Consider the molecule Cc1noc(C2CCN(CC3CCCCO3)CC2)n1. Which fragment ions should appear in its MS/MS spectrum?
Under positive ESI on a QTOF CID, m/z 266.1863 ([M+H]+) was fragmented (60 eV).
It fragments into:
137.072(40) <C7H9N2O+> / 132.082(20) / 122.097(29) <C8H12N+> / 120.081(20) <C8H10N+> / 110.097(24) <C7H12N+> /
108.082(54) <C7H10N+> / 106.066(27) <C7H8N+> / 96.082(86) <C6H10N+> / 94.066(74) <C6H8N+> / 83.061(25) <C4H7N2+> /
83.025(100) <C3H3N2O+> / 82.066(43) <C5H8N+> / 81.070(30) <C6H9+> / 80.050(53) <C5H6N+> / 79.055(37) <C6H7+> /
77.039(38) <C6H5+>
Ion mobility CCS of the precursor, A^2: 164.2
